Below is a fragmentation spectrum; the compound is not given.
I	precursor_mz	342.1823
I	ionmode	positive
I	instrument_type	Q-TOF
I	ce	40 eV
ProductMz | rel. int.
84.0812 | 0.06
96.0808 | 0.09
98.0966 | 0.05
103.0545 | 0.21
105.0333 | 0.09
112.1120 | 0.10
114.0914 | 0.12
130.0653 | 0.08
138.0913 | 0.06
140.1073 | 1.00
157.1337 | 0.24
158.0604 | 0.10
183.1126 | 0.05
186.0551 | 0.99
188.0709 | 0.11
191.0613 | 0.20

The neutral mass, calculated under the [M+H]+ assumption, is 342.1823 - 1.0073 = 341.1750 Da.
The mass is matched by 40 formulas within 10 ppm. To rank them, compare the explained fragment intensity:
C12H23N9OS +1.2 ppm, 94%
C19H23N3O3 +3.2 ppm, 94%
C14H24ClN7O +5.7 ppm, 92%
C9H21F2N9O3 +4.3 ppm, 89%
Coverage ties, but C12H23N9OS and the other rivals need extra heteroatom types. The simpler C19H23N3O3 is right (+3.2 ppm; RDBE 10).
Main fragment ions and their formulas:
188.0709 C11H10NO2+, loss of C8H14N2O
186.0551 C11H8NO2+, loss of C8H16N2O
158.0604 C10H8NO+, loss of C9H16N2O2
157.1337 C8H17N2O+, loss of C11H7NO2
140.1073 C8H14NO+, loss of C11H10N2O2
114.0914 C6H12NO+, loss of C13H12N2O2
112.1120 C7H14N+, loss of C12H10N2O3
Record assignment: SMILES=O=C(Cc1coc(-c2ccccc2)n1)NCC1CN2CCCC2CO1; formula=C19H23N3O3
